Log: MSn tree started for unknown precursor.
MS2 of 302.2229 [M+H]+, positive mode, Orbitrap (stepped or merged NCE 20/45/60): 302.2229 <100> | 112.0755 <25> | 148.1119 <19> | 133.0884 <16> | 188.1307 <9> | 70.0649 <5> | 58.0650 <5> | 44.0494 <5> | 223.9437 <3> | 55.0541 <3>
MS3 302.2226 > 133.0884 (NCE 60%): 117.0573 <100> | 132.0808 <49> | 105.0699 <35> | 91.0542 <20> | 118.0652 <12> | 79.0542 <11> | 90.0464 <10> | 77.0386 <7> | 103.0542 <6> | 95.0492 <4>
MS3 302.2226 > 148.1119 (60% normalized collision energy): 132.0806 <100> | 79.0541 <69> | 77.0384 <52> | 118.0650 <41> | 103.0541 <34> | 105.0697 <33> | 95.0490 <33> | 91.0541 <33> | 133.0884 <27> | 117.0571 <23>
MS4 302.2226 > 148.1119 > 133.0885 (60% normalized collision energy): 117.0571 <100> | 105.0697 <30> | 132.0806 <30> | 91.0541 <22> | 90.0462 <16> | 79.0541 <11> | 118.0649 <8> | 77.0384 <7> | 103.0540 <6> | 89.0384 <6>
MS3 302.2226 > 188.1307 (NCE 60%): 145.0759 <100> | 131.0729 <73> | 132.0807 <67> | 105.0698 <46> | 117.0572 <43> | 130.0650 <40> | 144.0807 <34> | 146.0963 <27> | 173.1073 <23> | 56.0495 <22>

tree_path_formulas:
C18H28N3O+ -(C9H17N2O)-> C9H11N+
C18H28N3O+ -(C8H14N2O)-> C10H14N+ -(CH3)-> C9H11N+
C18H28N3O+ -(C6H12NO)-> C12H16N2+
1. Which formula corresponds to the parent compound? C18H27N3O
2. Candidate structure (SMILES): Cc1cccc(N2CCN(CC3CC(=O)N(C)C3)CC2)c1C
3. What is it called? 4-{[4-(2,3-dimethylphenyl)piperazin-1-yl]methyl}-1-methylpyrrolidin-2-one
